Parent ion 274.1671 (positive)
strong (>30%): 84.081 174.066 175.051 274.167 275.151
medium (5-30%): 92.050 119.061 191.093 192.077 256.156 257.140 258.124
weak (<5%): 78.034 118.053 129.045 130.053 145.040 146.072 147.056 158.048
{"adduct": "[M+H]+", "candidate_formulas": "C11H20FN5O2 (-1.0 ppm), C12H24N3O2P (-2.9 ppm), C14H19N5O (+3.2 ppm); 10 CHNOPSFCl formulas within 10 ppm", "formula": "C14H19N5O", "fragments": "257.140 C14H17N4O+; 174.066 C9H8N3O+; 84.081 C5H10N+", "neutral_losses": "H3N (ammonia) to 257.140", "diagnostic_ions": "84.081 = tetrahydropyridinium (piperidine type)", "name": "6-(aminomethyl)-N-[(3S)-piperidin-3-yl]imidazo[1,2-a]pyridine-2-carboxamide", "smiles": "NCc1ccc2nc(C(=O)NC3CCCNC3)cn2c1", "instrument": "Bruker timsTOF Pro 2", "collision_energy": "stepped 20/40/60 eV", "ccs": "251.3"}
